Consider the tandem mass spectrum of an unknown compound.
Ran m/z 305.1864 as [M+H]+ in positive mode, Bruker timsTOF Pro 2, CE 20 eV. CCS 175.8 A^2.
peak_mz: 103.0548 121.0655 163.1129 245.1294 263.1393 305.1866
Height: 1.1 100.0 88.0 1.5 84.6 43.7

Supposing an [M+H]+ ion, M works out to 305.1864 - 1.0073 = 304.1791 Da.
Exam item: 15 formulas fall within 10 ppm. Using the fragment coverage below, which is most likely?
C17H24N2O3 +1.4 ppm, 100%
C11H25N6O2P +4.8 ppm, 100%
C10H21FN8O2 +6.5 ppm, 100%
Tied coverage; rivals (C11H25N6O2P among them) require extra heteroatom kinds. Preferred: C17H24N2O3, +1.4 ppm, RDBE 7.
Main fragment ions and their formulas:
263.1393 C14H19N2O3+, loss of propene (C3H6)
163.1129 C11H15O+, loss of C6H10N2O2
121.0655 C8H9O+, loss of C9H16N2O2
Structure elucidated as CC(C)Oc1ccc(CCNC(=O)C2(C)CCNC2=O)cc1; its formula is C17H24N2O3.
Stereochemistry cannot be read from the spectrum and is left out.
